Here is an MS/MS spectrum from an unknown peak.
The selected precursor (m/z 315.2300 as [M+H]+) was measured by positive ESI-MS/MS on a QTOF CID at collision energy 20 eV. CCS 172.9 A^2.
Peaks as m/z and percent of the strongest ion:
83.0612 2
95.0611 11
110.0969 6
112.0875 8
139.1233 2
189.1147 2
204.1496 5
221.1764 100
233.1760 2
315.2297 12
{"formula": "C17H26N6", "smiles": "Cc1n[nH]cc1CN(Cc1nccn1C)C1CC12CCNCC2"}
